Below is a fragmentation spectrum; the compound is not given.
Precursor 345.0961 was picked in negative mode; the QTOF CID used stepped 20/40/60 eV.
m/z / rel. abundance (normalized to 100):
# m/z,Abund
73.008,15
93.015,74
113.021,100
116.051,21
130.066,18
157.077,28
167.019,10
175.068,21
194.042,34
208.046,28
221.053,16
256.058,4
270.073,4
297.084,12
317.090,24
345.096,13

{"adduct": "[M-H]-", "formula": "C17H13F3N4O", "groups": "amide; benzene ring; aryl fluoride", "smiles": "c1c(F)cc(F)cc1C(=O)Nc1nnn(Cc2ccccc2F)c1C", "name": "3,5-difluoro-N-{1-[(2-fluorophenyl)methyl]-5-methyl-1H-1,2,3-triazol-4-yl}benzamide"}
